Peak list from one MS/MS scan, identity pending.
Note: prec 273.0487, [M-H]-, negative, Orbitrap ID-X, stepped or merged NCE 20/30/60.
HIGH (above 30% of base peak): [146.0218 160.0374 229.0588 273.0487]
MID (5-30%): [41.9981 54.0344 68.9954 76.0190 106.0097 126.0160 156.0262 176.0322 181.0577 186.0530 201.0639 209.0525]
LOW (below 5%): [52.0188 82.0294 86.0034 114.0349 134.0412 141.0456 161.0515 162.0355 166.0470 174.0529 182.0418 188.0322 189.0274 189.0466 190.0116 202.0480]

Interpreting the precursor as [M-H]- gives M = 273.0487 + 1.0073, i.e. 274.0560 Da.
23 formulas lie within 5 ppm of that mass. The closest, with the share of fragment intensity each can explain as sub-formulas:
C7H8F2N8S -0.3 ppm, 56%
C9H6N8O3 -1.1 ppm, 72%
C11H9F3N2O3 -2.0 ppm, 100%
C7H15ClN2O7 -2.9 ppm, 65%
C8H10N4O7 +3.8 ppm, 59%
Alternative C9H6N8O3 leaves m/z 126.0160 unexplained; C11H9F3N2O3 annotates it as C6H2F2N-.
C11H9F3N2O3 was retained as the molecular formula: -2.0 ppm, RDBE 7, best fragment agreement.
Subformula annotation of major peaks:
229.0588 C10H8F3N2O-, loss of carbon dioxide (CO2)
181.0577 C9H7F2N2-, loss of C2HFO3
146.0218 C6H3F3N-, loss of C5H5NO3
126.0160 C6H2F2N-, loss of C5H6FNO3
41.9981 CNO-, loss of C10H8F3NO2; cyanate
Compound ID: 1-[5-(trifluoromethyl)pyridine-2-amido]cyclopropane-1-carboxylic acid; molecular formula C11H9F3N2O3; SMILES O=C(NC1(C(=O)O)CC1)c1ccc(C(F)(F)F)cn1
